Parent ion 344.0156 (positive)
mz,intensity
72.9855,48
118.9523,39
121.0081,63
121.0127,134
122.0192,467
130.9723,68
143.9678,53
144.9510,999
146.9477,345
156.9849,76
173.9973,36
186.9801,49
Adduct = [M+Na]+
Neutral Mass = 321.0260
Candidate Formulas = C12H16ClNO3S2 (+1.1 ppm), C8H6F3N7O2S (+2.5 ppm), C12H11Cl2F2N3O (+5.2 ppm), C7H14ClFN3O6P (-9.0 ppm), C9H11F4NO5S (-9.4 ppm); 83 CHNOPSFCl formulas within 10 ppm
Formula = C12H16ClNO3S2
Smiles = CC(CS(C)(=O)=O)N(C(=O)c1ccc(Cl)s1)C1CC1
Instrument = Bruker timsTOF Pro 2
Collision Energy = 60 eV
Ccs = 174.1
